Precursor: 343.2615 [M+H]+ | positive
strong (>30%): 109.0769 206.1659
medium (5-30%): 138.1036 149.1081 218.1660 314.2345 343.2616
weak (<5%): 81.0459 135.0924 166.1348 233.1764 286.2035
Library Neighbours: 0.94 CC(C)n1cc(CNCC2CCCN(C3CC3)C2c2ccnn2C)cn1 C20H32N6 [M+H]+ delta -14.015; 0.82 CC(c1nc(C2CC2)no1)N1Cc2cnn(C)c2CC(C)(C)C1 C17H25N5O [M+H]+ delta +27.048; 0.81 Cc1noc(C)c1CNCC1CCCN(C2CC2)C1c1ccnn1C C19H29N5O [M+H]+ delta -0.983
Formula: C19H30N6
Smiles: CCn1cc(CNCC2CCCN(C3CC3)C2c2ccnn2C)cn1
Instrument: Bruker timsTOF Pro 2
Collision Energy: 20 eV
Ccs: 184.5
